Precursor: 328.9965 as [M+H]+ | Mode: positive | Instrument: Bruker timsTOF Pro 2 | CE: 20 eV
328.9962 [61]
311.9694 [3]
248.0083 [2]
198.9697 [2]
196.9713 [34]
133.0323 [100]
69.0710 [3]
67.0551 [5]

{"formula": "C12H13BrN2O2S", "fragments": "311.9694 C12H11BrNO2S+; 196.9713 C7H6BrN2+; 133.0323 C5H9O2S+; 67.0551 C5H7+", "neutral_losses": "H3N (ammonia) to 311.9694", "smiles": "N#Cc1cc(Br)ccc1NC1CCCS(=O)(=O)C1"}
